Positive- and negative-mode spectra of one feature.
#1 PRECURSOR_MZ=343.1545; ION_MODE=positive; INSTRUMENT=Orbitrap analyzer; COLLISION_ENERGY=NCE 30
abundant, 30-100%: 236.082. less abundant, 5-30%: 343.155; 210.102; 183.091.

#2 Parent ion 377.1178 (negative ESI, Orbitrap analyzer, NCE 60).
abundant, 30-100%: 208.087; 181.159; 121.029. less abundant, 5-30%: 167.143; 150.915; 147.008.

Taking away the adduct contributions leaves 342.1472 from 343.1545 as [M+H]+; 342.1484 from 377.1178 as [M+Cl]-.
- Chemical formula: C21H18N4O
- State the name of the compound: 1-BENZYL-3-{2-PHENYLIMIDAZO[1,2-A]PYRIDIN-3-YL}UREA
- Which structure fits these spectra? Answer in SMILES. O=C(NCc1ccccc1)Nc1c(-c2ccccc2)nc2ccccn12
